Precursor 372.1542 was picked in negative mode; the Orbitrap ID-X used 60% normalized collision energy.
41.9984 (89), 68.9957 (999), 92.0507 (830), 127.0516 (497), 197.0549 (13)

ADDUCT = [M-H]-
CANDIDATE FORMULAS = C17H22F3N3O3 (+0.4 ppm), C20H24FN3OS (-2.5 ppm), C14H32ClN3O2S2 (-2.6 ppm), C11H23F3N7O2P (+3.2 ppm); 39 CHNOPSFCl formulas within 5 ppm
FORMULA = C17H22F3N3O3
GROUPS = amide, alcohol, pyridine, piperidine, trifluoromethyl
SMILES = CC(C)(NC(=O)C(F)(F)F)C(=O)N1CCC(O)(Cc2ccccn2)CC1
